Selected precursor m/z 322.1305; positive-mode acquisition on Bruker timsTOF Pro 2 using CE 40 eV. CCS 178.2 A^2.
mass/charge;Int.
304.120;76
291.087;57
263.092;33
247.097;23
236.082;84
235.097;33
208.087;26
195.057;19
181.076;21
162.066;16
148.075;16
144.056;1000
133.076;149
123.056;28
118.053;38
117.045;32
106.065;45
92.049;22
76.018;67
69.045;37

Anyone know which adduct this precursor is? [M+H]+
Formula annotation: C17H15N5O2
Fragment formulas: 304.120 C17H14N5O+, 236.082 C14H10N3O+, 144.056 C8H6N3+, 133.076 C8H9N2+, 76.018 C5H2N+
Please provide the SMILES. CNC(=O)c1cccc(NC(=O)c2cc(-n3cccn3)ccn2)c1
